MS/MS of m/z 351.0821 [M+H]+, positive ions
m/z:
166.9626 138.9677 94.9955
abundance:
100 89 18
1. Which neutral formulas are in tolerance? C16H18N2O3S2 (-3.0 ppm), C19H11F5O (+5.2 ppm), C13H19O9P (-5.3 ppm), C17H16FO5P (+8.2 ppm); 129 CHNOPSFCl formulas within 10 ppm
2. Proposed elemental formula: C16H18N2O3S2
3. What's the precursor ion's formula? C16H19N2O3S2+
4. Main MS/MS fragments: 166.9626 C7H3OS2+, 138.9677 C6H3S2+
5. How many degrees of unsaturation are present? 9
6. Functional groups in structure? carboxylic acid; amide; tertiary amine; piperazine; thiophene
7. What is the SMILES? O=C(O)C(C1CC1)N1CCN(C(=O)c2cc3sccc3s2)CC1
8. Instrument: Bruker timsTOF Pro 2
9. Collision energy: 60 eV
10. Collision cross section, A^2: 185.7
